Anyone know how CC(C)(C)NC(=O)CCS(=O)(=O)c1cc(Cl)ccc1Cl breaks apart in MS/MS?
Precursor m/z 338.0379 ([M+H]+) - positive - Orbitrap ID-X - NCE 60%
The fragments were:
192.9276	100	C6H3Cl2OS+
164.9327	78	C5H3Cl2S+
148.9556	3
129.9638	3	C5H3ClS+
120.9606	3
78.9403	9
72.0443	6	C3H6NO+
57.0698	11	C4H9+
55.0178	19	C3H3O+
